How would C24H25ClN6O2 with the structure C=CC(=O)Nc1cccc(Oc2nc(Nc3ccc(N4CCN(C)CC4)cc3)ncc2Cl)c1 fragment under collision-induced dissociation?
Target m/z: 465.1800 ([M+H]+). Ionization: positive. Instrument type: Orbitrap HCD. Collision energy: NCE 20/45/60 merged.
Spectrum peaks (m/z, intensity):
55.0177 / 32 C3H3O+; 58.0649 / 64 C3H8N+; 70.0648 / 40 C4H8N+; 244.0276 / 13 C12H7ClN3O+; 353.1040 / 19 C21H13N4O2+; 354.1118 / 17 C18H17ClN5O+; 410.1617 / 13; 465.1798 / 100 C24H26ClN6O2+
